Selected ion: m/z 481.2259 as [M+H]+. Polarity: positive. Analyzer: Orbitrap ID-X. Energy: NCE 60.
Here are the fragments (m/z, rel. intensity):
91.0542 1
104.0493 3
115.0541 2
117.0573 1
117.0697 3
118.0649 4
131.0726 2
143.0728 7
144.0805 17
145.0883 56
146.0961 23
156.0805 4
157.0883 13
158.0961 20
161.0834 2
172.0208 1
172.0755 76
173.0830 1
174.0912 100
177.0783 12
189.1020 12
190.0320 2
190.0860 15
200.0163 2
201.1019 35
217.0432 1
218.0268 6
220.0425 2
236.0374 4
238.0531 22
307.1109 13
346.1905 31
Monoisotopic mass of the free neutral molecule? 480.2195. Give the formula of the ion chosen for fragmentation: C26H33N4O3S+. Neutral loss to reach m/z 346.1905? C4H9NO2S. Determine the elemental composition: C26H32N4O3S. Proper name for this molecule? N-[2-(5-METHYL-1H-INDOL-3-YL)ETHYL]-4-(PYRROLIDIN-1-YL)-3-(PYRROLIDINE-1-SULFONYL)BENZAMIDE. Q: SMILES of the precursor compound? Cc1ccc2[nH]cc(CCNC(=O)c3ccc(N4CCCC4)c(S(=O)(=O)N4CCCC4)c3)c2c1.
